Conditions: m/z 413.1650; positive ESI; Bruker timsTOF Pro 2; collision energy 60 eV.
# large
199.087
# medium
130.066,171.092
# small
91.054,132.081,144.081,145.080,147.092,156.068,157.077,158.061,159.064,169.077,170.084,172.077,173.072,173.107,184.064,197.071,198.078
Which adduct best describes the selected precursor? [M+H]+
Elemental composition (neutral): C21H24N4O3S
Which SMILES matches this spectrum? Cc1cccc(-n2ncc(C(=O)Nc3cc(S(=O)(=O)N(C)C)ccc3C)c2C)c1
